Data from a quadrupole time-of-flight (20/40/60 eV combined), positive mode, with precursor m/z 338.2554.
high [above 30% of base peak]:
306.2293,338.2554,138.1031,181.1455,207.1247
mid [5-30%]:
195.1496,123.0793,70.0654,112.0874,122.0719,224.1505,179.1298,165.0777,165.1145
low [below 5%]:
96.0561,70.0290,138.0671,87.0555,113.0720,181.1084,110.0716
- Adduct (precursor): [M+H]+
- From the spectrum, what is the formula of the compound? C17H31N5O2
- What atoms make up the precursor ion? C17H32N5O2+
- Peak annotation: 306.2293 C16H28N5O+; 181.1455 C9H17N4+; 138.1031 C7H12N3+
- Which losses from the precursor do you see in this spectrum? CH4O (methanol) to 306.2293
- Which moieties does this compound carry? methoxy, urea
- Enter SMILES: CCC(CC)(CNC(=O)N1CCn2c(C(C)C)nnc2C1C)OC
